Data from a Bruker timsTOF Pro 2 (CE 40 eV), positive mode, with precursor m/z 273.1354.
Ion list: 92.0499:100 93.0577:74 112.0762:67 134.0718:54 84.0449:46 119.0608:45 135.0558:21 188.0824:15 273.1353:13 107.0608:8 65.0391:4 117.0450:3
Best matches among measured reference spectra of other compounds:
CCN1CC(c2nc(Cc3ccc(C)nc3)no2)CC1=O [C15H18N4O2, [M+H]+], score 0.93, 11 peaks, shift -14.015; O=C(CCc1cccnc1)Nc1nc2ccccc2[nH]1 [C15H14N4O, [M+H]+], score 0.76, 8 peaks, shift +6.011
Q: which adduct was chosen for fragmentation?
[M+H]+
Uncharged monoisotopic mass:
272.1273
What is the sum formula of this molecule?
C14H16N4O2
Determine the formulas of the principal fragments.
112.0762 C6H10NO+; 93.0577 C6H7N+; 92.0499 C6H6N+
Compound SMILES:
CCN1CC(c2nc(Cc3cccnc3)no2)CC1=O
